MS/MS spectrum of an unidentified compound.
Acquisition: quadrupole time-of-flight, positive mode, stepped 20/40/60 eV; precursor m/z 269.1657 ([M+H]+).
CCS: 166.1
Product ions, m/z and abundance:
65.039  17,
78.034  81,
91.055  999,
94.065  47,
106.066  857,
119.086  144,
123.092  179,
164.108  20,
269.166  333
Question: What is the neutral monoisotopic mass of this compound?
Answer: 268.1576
Question: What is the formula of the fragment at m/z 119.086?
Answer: C9H11+
Question: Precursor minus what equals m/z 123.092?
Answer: C10H10O
Question: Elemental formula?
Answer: C17H20N2O
Question: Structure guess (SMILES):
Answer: CCC(C(=O)NCCc1ccccn1)c1ccccc1
